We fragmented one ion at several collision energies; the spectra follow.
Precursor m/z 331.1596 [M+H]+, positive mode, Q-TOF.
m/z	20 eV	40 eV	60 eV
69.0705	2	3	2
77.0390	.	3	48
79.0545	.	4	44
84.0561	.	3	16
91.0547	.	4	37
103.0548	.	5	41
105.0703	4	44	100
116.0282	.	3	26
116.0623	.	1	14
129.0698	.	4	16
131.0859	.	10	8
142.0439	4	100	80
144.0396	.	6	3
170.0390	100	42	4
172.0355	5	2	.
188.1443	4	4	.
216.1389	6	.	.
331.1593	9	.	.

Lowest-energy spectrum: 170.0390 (C6H8N3OS+) on top. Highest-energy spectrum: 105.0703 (C8H9+) on top.
Q: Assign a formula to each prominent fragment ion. 170.0390 C6H8N3OS+, 142.0439 C5H8N3S+, 116.0623 C9H8+, 116.0282 C3H6N3S+, 105.0703 C8H9+, 103.0548 C8H7+, 91.0547 C7H7+, 84.0561 C3H6N3+. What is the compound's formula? C17H22N4OS. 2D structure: C=CCN(CCc1ccccc1)C(=O)C(C)Sc1nncn1C.
